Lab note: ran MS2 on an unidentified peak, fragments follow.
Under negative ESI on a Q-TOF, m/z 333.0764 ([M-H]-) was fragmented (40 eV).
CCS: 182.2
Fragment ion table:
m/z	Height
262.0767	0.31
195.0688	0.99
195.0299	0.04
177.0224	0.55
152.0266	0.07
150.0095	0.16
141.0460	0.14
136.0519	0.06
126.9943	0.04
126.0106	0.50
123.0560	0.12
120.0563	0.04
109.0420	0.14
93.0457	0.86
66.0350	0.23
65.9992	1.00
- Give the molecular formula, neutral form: C15H15ClN4O3
- Connectivity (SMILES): O=C(O)c1cc(C(=O)N2CCN(c3cccc(Cl)c3)CC2)n[nH]1
